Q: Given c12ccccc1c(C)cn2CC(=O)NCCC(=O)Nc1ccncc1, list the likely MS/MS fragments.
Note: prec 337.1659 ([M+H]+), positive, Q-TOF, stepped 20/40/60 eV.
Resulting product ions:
**dominant, over 30%** 95.061 [C5H7N2+]	144.081 [C10H10N+]	337.166 [C19H21N4O2+]
**intermediate, 5 to 30%** 96.045 [C5H6NO+]	149.072 [C8H9N2O+]	201.103 [C12H13N2O+]
**minor, up to 5%** 78.034 [C5H4N+]	243.114 [C14H15N2O2+]
